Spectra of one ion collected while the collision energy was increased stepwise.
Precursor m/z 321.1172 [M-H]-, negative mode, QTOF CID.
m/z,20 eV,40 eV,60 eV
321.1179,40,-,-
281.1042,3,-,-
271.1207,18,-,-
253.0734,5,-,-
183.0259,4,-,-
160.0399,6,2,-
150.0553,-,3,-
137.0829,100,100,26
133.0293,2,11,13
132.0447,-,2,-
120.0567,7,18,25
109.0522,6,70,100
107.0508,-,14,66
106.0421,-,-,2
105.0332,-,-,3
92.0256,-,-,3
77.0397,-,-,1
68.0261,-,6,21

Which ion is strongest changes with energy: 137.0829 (C6H9N4-) at the low end, 109.0522 (C4H5N4-) at the high end.
1. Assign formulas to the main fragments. 271.1207 C14H15N4O2-, 137.0829 C6H9N4-, 133.0293 C8H5O2-, 120.0567 C6H6N3-, 109.0522 C4H5N4-, 68.0261 C2H2N3-
2. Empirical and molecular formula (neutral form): C15H16F2N4O2
3. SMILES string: O=C(Cc1ccccc1OC(F)F)NC1(c2nnc[nH]2)CCC1
